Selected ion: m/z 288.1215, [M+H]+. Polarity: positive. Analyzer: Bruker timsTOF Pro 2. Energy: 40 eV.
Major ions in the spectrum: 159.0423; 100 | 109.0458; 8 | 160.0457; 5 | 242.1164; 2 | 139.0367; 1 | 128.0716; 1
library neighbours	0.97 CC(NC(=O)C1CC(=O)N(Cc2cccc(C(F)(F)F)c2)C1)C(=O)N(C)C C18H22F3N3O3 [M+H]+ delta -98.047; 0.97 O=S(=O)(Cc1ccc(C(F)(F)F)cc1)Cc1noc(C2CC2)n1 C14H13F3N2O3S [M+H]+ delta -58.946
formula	C14H16F3NO2
fragments	159.0423 C8H6F3+
groups	carboxylic acid; tertiary amine; benzene ring; piperidine; trifluoromethyl
smiles	O=C(O)C1CCCN(Cc2cccc(C(F)(F)F)c2)C1
